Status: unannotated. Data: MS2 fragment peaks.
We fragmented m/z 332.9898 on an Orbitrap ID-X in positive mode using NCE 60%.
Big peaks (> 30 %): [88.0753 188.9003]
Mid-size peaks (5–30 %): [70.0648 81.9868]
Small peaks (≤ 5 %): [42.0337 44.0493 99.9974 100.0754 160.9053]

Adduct [M+H]+ -> M = 332.9898 - 1.0073 = 331.9825 Da
Elemental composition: C11H13BrN2O3S, -1.5 ppm, RDBE 6.
Interpretation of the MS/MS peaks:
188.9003 C5H2BrOS+, loss of C6H12N2O2
88.0753 C4H10NO+, loss of C7H4BrNO2S
81.9868 C4H2S+, loss of C7H12BrN2O3
70.0648 C4H8N+, loss of C7H6BrNO3S
Spectrum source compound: O=C(NCC(=O)N1CCOCC1)c1csc(Br)c1, C11H13BrN2O3S.
